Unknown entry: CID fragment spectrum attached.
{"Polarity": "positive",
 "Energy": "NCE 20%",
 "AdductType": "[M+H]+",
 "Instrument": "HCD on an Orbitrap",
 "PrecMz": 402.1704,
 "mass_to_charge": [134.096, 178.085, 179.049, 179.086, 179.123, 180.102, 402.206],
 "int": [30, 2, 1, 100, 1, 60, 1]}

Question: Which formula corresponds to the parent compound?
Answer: C25H23NO4
Question: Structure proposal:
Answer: C(=O)(O)C(Cc1ccccc1)N(C)C(=O)OCC1c2ccccc2-c2ccccc21
